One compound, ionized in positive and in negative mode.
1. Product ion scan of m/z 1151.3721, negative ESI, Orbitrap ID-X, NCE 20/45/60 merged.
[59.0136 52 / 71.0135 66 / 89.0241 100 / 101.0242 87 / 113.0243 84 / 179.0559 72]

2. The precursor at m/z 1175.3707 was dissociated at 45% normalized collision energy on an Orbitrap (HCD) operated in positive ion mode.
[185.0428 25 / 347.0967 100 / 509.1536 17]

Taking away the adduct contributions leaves 1152.3794 from 1151.3721 as [M-H]-, 1152.3815 from 1175.3707 as [M+Na]+.
1. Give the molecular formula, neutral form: C42H72O36
2. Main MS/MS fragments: from the [M+Na]+ precursor, 185.0428 C6H10NaO5+
3. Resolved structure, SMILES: OCC1OC(OC2(COC3(COC4(COC5(COC6(COC7(CO)OC(CO)C(O)C7O)OC(CO)C(O)C6O)OC(CO)C(O)C5O)OC(CO)C(O)C4O)OC(CO)C(O)C3O)OC(CO)C(O)C2O)C(O)C(O)C1O
4. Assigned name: 1-Kestoheptaose
